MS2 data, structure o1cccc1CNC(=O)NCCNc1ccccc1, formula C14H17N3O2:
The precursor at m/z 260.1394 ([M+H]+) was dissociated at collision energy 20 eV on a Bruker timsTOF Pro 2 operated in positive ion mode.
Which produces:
abundant, > 30 %: [81.034; 120.081; 137.108; 163.087; 167.082]
low abundance, ≤ 5 %: [87.056; 118.065; 260.139]
